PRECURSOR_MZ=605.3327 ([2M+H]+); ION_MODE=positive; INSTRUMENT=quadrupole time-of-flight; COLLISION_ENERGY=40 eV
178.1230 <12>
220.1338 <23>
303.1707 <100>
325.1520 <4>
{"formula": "C17H22N2O3", "groups": "amide, lactam, methoxy, benzene ring", "smiles": "COc1cccc2c1CCN(C(=O)CC1CCC(=O)N1)CC2"}
